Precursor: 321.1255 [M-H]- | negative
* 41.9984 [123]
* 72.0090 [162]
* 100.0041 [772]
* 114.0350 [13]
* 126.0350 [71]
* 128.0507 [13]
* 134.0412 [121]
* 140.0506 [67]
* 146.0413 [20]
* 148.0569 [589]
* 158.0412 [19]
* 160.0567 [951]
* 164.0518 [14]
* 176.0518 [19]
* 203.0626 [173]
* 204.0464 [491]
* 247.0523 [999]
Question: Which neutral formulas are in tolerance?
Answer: C14H21F3N2OS (+0.3 ppm), C16H19FN2O4 (-0.3 ppm), C8H21ClF2N6O3 (-1.2 ppm), C9H19FN8O2S (-2.5 ppm), C10H23N6O2PS (-4.1 ppm); 24 CHNOPSFCl formulas within 5 ppm
Question: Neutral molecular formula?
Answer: C16H19FN2O4
Question: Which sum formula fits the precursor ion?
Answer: C16H18FN2O4-
Question: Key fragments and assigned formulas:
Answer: 247.0523 C12H8FN2O3-, 204.0464 C11H7FNO2-, 160.0567 C10H7FN-, 148.0569 C9H7FN-, 100.0041 C3H2NO3-
Question: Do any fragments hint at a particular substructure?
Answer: 41.9984 = cyanate
Question: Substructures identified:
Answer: carboxylic acid; carbamate; benzene ring; indole; aryl fluoride
Question: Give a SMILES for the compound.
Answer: CC(C)(C)OC(=O)NC(Cc1c[nH]c2ccc(F)cc12)C(=O)O
Question: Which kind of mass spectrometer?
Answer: Orbitrap ID-X, MSn scans merged into one pseudo-MS2
Question: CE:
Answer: merged NCE 15/20/40/60
